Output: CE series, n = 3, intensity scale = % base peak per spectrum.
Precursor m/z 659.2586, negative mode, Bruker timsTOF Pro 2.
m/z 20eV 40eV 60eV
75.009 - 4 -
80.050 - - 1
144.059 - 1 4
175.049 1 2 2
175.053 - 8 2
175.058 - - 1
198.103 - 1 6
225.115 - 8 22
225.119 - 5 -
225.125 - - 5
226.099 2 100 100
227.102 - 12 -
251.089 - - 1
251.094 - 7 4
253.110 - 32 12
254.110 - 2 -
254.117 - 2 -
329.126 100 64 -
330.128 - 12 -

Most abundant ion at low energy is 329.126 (C16H17N4O4-); at high energy it is 226.099 (C13H12N3O-).
ADDUCT	[2M-H]-
FORMULA	C16H18N4O4
SMILES	COCC1(C(=O)O)CCCN1C(=O)c1ccc(-n2cnnc2)cc1
